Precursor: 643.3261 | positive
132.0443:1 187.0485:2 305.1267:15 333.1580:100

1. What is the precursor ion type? [2M+Na]+
2. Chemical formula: C19H22N2O2
3. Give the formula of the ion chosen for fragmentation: C38H44N4NaO4+
4. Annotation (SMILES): COc1cccnc1C(=O)NC(C)C1(c2ccccc2)CCC1
5. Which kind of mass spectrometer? Bruker timsTOF Pro 2
6. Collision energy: 60 eV
7. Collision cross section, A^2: 262.4
